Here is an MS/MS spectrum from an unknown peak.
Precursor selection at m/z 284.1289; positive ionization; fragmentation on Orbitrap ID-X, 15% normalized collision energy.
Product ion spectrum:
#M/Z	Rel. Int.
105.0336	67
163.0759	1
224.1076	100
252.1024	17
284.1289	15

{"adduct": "[M+H]+", "neutral_mass": "283.1208", "precursor_ion": "C17H18NO3+", "formula": "C17H17NO3", "class": "Carboxylic acids and derivatives / Amino acids, peptides, and analogues", "smiles": "COC(=O)C(Cc1ccccc1)NC(=O)c1ccccc1", "name": "N-Benzoyl-L-Phenylalanine Methyl Ester"}
